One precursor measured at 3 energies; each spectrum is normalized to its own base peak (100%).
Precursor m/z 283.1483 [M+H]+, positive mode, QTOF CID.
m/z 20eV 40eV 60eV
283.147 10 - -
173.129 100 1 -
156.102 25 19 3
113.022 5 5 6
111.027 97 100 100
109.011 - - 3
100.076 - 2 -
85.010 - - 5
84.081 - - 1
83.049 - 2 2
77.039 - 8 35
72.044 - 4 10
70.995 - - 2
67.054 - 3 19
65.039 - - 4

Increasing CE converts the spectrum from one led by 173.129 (C8H17N2O2+) to one led by 111.027 (C6H7S+).
Fragments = 173.129 C8H17N2O2+; 156.102 C8H14NO2+; 111.027 C6H7S+; 67.054 C5H7+
Formula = C14H22N2O2S
Smiles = CC(NCC1CCC(C(=O)N(C)C)O1)c1cccs1
